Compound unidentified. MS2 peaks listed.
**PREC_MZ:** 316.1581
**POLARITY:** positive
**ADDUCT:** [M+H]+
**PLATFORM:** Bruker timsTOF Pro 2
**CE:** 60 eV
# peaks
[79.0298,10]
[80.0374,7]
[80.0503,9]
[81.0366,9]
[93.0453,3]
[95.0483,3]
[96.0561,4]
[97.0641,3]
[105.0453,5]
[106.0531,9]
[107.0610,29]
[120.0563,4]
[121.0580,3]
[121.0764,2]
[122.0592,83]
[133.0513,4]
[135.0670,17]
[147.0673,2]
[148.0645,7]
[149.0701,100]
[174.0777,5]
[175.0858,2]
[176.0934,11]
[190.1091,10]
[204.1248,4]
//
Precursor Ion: C16H19FN5O+
Fragments: 190.1091 C9H12N5+, 176.0934 C8H10N5+, 135.0670 C6H7N4+
Formula: C16H18FN5O
Groups: aniline nitrogen; benzene ring; aryl fluoride
Smiles: CCC(CNc1ccc2nnc(C)n2n1)Oc1ccccc1F
